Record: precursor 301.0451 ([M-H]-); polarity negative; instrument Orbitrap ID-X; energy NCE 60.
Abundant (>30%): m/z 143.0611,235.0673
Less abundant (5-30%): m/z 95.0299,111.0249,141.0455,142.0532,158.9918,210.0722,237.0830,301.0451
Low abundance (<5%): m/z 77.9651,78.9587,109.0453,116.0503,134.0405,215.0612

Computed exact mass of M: 302.0525. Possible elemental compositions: C15H11FN2O2S (-0.5 ppm), C9H19ClN2O3S2 (-0.6 ppm), C17H12ClFO2 (+4.6 ppm); 33 CHNOPSFCl formulas within 5 ppm. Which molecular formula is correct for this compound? C15H11FN2O2S. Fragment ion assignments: 158.9918 C6H4FO2S-; 143.0611 C9H7N2-; 142.0532 C9H6N2-; 141.0455 C9H5N2-; 95.0299 C6H4F-. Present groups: sulfonamide, benzene ring, pyridine, aryl fluoride. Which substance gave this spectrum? 4-FLUORO-N-(QUINOLIN-3-YL)BENZENESULFONAMIDE. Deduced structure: O=S(=O)(Nc1cnc2ccccc2c1)c1ccc(F)cc1.
